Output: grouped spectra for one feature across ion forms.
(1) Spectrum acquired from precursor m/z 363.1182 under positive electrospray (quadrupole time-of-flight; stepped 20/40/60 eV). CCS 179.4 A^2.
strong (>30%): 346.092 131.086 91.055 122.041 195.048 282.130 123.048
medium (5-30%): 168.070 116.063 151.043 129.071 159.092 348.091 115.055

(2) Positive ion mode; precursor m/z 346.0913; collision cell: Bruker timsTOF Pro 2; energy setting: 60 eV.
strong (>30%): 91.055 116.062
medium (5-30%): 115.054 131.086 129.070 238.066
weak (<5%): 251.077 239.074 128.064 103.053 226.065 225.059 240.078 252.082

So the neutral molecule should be 362.1109 from 363.1182 as [M+H]+; 362.1106 from 346.0913 as [M+H-NH3]+.
FORMULA	C18H19FN2O3S
FRAGMENTS	from the [M+H]+ precursor, 348.091 C17H17FN2O3S+, 346.092 C18H17FNO3S+, 122.041 C7H5FN+, 116.063 C9H8+, 91.055 C7H7+
SMILES	CN(c1c(F)cccc1C(N)=O)S(=O)(=O)c1ccc2c(c1)CCCC2
NAME	3-fluoro-2-(N-methyl-5,6,7,8-tetrahydronaphthalene-2-sulfonamido)benzamide
